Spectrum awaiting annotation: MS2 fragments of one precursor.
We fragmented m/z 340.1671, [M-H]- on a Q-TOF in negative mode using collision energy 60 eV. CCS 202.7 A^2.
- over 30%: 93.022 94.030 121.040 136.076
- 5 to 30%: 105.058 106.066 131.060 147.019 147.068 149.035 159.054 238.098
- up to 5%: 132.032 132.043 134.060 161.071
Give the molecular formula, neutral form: C19H23N3O3
What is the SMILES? CCCOc1cc(CNC(=O)c2ccc(C)c(NC(C)=O)c2)ccn1
Assigned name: 3-acetamido-4-methyl-N-[(2-propoxypyridin-4-yl)methyl]benzamide
